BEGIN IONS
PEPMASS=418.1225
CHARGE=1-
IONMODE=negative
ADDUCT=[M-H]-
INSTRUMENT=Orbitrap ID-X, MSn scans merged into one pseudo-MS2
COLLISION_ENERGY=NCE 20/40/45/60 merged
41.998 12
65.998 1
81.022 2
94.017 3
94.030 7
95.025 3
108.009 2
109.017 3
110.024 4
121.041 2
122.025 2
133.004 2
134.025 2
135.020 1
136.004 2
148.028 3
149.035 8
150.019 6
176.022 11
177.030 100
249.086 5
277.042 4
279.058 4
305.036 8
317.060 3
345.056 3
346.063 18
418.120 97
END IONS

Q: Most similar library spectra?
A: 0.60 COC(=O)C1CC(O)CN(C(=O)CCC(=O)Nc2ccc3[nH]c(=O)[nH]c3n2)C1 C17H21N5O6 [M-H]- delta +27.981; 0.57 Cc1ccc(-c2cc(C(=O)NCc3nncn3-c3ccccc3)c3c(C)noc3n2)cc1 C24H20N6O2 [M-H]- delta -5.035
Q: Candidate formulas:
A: C20H19F2N3O5 (+1.2 ppm), C17H23ClF5NO3 (+2.7 ppm), C14H30ClN3O5S2 (-4.2 ppm), C12H24Cl2F5N5O (+4.7 ppm); 93 CHNOPSFCl formulas within 5 ppm
Q: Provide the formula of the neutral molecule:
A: C20H19F2N3O5
Q: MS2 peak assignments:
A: 177.030 C8H5N2O3-, 176.022 C8H4N2O3-, 150.019 C7H4NO3-, 149.035 C7H5N2O2-, 148.028 C7H4N2O2-, 110.024 C5H4NO2-, 94.030 C5H4NO-, 41.998 CNO-
Q: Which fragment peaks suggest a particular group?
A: 41.998 = cyanate
Q: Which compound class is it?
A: Pyridinecarboxylic acids and derivatives
Q: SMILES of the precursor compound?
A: CC1CCOC2Cn3cc(C(=O)NCc4ccc(F)cc4F)c(=O)c(O)c3C(=O)N12
Q: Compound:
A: Dolutegravir
